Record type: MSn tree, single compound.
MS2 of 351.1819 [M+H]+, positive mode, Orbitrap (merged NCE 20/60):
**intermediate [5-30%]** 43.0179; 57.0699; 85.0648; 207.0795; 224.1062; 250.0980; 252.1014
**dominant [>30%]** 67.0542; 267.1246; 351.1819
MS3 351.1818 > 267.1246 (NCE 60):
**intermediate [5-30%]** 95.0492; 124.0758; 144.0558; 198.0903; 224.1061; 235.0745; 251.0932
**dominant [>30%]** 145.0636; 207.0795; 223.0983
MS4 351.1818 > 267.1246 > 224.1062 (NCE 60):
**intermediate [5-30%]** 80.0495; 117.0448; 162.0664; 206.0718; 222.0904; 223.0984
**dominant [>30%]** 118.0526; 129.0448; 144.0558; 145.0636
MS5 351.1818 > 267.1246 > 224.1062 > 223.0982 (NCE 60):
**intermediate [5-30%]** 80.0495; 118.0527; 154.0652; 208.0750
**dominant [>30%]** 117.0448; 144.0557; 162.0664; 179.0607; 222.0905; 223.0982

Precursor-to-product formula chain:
C20H23N4O2+ -(C5H8O)-> C15H15N4O+
What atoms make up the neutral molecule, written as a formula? C20H22N4O2. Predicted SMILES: COc1cccc(Nc2nc(NCC3CCCO3)c3ccccc3n2)c1.
